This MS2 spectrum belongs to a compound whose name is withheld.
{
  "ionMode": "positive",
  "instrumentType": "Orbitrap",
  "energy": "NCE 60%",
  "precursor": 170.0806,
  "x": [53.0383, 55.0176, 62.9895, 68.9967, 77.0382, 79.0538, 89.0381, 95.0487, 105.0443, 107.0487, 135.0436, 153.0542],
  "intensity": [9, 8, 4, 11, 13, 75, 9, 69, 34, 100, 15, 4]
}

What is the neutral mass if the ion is [M+H]+? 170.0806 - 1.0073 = 169.0733 Da.
5 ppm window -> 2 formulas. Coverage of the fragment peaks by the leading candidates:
C6H13F2NS -2.1 ppm, 1%
C8H11NO3 -3.4 ppm, 82%
Alternative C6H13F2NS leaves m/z 107.0487 unexplained; C8H11NO3 annotates it as C7H7O+.
Highest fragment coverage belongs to C8H11NO3, which deviates by -3.4 ppm and has RDBE 4.
Fragment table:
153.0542 C8H9O3+, loss of ammonia (H3N)
135.0436 C8H7O2+, loss of H5NO
107.0487 C7H7O+, loss of CH5NO2; hydroxybenzyl
95.0487 C6H7O+, loss of C2H5NO2
89.0381 C7H5+, loss of CH7NO3
79.0538 C6H7+, loss of C2H5NO3
77.0382 C6H5+, loss of C2H7NO3; phenyl
npclassifier: Alkaloids > Tyrosine alkaloids > Phenylethylamines
Which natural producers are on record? Vachellia rigidula
Identity: 5-Hydroxydopamine, C8H11NO3, structure NCCc1cc(O)c(O)c(O)c1.
